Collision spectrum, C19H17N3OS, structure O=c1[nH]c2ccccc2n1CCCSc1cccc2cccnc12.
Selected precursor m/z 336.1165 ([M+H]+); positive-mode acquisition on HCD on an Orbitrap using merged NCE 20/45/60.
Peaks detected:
Mass | Relative
119.0603 | 32
147.0552 | 100
175.0864 | 69
180.0808 | 12
208.1120 | 7
336.1175 | 45
